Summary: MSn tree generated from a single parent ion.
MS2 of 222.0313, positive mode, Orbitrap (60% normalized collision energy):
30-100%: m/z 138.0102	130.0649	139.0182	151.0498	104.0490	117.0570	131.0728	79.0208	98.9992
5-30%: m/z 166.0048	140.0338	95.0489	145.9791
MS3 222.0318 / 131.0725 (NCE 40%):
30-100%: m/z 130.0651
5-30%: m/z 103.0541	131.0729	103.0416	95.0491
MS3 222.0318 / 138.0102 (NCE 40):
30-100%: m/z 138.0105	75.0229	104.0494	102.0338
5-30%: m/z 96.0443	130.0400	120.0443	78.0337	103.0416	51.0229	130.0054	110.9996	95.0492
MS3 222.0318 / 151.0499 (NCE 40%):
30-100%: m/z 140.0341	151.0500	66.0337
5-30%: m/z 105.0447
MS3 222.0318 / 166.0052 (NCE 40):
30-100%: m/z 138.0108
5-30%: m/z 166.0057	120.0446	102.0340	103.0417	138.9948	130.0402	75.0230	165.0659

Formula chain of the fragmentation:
C11H9ClNO2+, minus C2ClO2 gives C9H9N+
C11H9ClNO2+, minus C4H4O2 gives C7H5ClN+
C11H9ClNO2+, minus C3H4O gives C8H5ClNO+
How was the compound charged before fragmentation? [M+H-H2O]+
What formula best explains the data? C11H10ClNO3
Which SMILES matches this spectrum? O=C(O)c1cc(N2CCCC2=O)ccc1Cl
Q: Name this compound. 2-CHLORO-5-(2-OXOPYRROLIDIN-1-YL)BENZOIC ACID
